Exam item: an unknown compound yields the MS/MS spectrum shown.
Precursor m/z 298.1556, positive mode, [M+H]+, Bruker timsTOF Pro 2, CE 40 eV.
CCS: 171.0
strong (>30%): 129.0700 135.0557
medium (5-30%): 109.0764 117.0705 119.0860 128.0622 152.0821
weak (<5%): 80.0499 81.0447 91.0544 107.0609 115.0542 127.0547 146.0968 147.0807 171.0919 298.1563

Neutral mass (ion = [M+H]+): 298.1556 - 1.0073 = 297.1483 Da.
Of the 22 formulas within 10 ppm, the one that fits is C17H19N3O2 (+2.0 ppm, RDBE 10).
Going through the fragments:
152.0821 C7H10N3O+, loss of C10H10O
147.0807 C10H11O+, loss of C7H9N3O
135.0557 C7H7N2O+, loss of C10H13NO
129.0700 C10H9+, loss of C7H11N3O2
128.0622 C10H8+, loss of C7H12N3O2
119.0860 C9H11+, loss of C8H9N3O2
117.0705 C9H9+, loss of C8H11N3O2
109.0764 C6H9N2+, loss of C11H11NO2
91.0544 C7H7+, loss of C10H13N3O2; benzyl/tropylium
Give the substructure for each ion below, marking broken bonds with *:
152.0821 *NC(=O)c1cnn2c1CCC2
147.0807 *C1c2ccccc2CCC1O
135.0557 *C(=O)c1cnn2c1CCC2
129.0700 *C1CCc2ccccc2C1*
Everything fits O=C(NC1c2ccccc2CCC1O)c1cnn2c1CCC2, a C17H19N3O2 molecule.
